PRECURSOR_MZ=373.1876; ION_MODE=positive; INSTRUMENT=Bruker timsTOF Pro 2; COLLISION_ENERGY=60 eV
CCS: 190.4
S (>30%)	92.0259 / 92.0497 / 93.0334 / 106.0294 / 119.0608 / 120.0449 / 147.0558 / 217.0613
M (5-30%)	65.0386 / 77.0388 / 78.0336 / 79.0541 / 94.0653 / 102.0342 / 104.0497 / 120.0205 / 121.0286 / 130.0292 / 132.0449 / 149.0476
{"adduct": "[M+H]+", "formula": "C19H24N4O4", "smiles": "Cc1nc(COc2cccc(C(=O)NCC3CN(C4CC4)CCO3)c2)no1"}
